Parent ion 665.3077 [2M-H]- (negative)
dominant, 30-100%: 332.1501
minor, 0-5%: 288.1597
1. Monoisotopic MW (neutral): 333.1576
2. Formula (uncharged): C18H23NO5
3. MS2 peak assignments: 332.1501 C18H22NO5-
4. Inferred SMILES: Cc1ccc(C2(C(=O)N3CCOC(C(=O)O)C3)CCOCC2)cc1
5. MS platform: Bruker timsTOF Pro 2
6. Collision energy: 20/40/60 eV combined
7. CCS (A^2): 249.0
